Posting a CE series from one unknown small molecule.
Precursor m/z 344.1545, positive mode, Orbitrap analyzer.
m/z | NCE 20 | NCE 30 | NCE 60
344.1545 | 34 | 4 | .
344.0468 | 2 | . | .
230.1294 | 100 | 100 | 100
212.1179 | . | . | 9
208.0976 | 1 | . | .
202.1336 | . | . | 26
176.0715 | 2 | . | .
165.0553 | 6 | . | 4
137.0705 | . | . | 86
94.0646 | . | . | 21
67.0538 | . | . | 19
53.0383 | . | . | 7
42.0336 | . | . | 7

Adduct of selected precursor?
[M+H]+
Molecular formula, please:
C17H21N5OS
Structure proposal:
Cc1csc(NC(=O)C2CCCN(c3cc4c(nn3)CCC4)C2)n1
What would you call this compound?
1-{5H,6H,7H-cyclopenta[c]pyridazin-3-yl}-N-(4-methyl-1,3-thiazol-2-yl)piperidine-3-carboxamide
